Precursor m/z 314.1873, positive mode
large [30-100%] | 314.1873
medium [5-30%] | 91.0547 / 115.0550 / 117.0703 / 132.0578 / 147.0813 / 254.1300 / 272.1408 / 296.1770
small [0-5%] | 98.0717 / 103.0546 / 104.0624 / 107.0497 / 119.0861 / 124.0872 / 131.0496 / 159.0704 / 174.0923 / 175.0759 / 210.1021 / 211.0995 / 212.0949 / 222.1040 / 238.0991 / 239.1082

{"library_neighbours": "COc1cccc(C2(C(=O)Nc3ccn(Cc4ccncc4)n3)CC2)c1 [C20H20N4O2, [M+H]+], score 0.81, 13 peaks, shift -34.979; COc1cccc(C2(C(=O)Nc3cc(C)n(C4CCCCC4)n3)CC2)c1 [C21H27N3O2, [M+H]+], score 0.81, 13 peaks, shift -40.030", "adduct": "[M+H]+", "neutral_mass": "313.1790", "formula": "C18H23N3O2", "precursor_ion": "C18H24N3O2+", "smiles": "COc1cccc(C2(C(=O)Nc3nn(C(C)C)cc3C)CC2)c1", "instrument": "Bruker timsTOF Pro 2", "collision_energy": "20/40/60 eV combined", "ccs": "179.8"}
